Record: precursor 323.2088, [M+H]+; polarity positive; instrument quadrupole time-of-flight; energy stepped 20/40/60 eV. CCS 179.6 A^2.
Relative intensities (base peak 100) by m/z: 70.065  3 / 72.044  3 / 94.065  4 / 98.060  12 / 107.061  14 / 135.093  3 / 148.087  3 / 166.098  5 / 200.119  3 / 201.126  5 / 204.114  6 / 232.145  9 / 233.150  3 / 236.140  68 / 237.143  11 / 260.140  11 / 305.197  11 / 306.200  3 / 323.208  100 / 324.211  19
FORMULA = C16H26N4O3
GROUPS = amide; alcohol; methoxy; aniline nitrogen; piperidine; pyrimidine
NAME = 2-{3-hydroxy-1-[2-(methoxymethyl)-6-methylpyrimidin-4-yl]piperidin-3-yl}-N,N-dimethylacetamide
SMILES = COCc1nc(C)cc(N2CCCC(O)(CC(=O)N(C)C)C2)n1
